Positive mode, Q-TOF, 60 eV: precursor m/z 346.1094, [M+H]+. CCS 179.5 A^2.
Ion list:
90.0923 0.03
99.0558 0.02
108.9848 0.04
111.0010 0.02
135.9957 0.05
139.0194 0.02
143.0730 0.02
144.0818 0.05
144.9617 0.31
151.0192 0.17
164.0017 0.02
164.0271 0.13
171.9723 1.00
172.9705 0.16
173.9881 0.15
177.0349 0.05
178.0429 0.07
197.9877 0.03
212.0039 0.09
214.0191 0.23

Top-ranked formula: C15H21Cl2N3O2
What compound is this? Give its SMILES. CC(CO)N(C)C(=O)NC1CCN(c2ccc(Cl)cc2Cl)C1
